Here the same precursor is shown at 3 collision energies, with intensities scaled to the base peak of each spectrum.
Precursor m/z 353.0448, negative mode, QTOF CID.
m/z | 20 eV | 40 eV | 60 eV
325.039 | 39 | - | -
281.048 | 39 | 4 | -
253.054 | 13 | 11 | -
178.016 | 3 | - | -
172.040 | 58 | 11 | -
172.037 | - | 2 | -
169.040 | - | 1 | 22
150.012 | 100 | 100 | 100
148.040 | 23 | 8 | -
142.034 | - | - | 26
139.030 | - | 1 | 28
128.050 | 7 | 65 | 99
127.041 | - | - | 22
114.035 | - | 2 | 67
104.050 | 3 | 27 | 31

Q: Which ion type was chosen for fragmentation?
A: [M-H]-
Q: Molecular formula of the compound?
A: C17H11ClN4O3
Q: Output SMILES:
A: O=C(Nc1ccc2c(c1)C(=O)OC2)c1cn(-c2cccc(Cl)c2)nn1
